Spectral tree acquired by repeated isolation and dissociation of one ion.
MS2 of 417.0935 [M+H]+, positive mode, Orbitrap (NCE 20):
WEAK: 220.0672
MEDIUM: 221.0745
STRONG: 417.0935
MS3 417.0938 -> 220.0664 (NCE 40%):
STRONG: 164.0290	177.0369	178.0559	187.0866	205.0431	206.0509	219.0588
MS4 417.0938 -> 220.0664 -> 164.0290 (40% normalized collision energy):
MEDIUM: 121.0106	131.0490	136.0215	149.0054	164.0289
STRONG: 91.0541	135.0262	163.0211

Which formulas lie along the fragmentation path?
C20H21N2O4S2+ -(C9H9O3S)-> C11H12N2OS+ -(C2H4N2)-> C9H8OS+
- Which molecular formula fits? C20H20N2O4S2
- Tentative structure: COc1ccc(-c2nc(NC(=O)CS(=O)(=O)c3ccc(C)cc3)sc2C)cc1
